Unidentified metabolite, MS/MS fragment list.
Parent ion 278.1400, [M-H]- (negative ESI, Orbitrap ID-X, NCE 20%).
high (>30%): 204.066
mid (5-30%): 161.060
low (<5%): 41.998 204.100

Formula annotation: C15H21NO4. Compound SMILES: CC(c1ccccc1)C(NC(=O)OC(C)(C)C)C(=O)O.
